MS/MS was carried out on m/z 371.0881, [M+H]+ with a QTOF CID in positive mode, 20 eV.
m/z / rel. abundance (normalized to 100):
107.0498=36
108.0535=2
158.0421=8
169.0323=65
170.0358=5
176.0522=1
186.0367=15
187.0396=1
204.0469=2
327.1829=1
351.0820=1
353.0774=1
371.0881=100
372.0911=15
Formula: C16H16F2N2O4S
Rdbe: 9
Groups: amide; sulfone; benzene ring; pyridine
Smiles: CS(=O)(=O)c1ccc(CNC(=O)c2cccc(OCC(F)F)n2)cc1
